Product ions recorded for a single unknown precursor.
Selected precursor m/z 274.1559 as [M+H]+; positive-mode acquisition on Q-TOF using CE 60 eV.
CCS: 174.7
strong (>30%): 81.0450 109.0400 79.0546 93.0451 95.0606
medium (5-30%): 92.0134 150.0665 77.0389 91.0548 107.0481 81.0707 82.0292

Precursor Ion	C15H20N3O2+
Fragments	150.0665 C7H8N3O+, 93.0451 C5H5N2+, 91.0548 C7H7+, 79.0546 C6H7+, 77.0389 C6H5+
Formula	C15H19N3O2
Groups	amide, pyridine
Smiles	Cc1noc2ncc(NC(=O)CCC3CCCC3)cc12
